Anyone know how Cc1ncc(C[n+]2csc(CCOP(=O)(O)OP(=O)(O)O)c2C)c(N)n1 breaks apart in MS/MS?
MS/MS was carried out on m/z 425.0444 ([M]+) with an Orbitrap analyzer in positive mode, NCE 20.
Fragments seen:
122.0709 100 C6H8N3+
126.0368 2 C6H8NS+
303.9807 16 C6H12NO7P2S+
425.0464 2 C12H19N4O7P2S+
